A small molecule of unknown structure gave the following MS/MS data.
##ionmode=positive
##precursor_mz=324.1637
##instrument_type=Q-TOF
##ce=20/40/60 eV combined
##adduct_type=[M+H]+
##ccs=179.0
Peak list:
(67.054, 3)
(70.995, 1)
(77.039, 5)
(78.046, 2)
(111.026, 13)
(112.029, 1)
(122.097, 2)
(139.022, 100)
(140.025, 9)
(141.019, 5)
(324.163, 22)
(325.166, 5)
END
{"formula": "C17H25NO3S", "rdbe": "6", "groups": "amide, alcohol, piperidine, thiophene", "name": "7-(2,5-dimethylthiophene-3-carbonyl)-3-ethoxy-7-azaspiro[3.5]nonan-1-ol", "smiles": "c1(C)cc(C(=O)N2CCC3(CC2)C(O)CC3OCC)c(C)s1"}
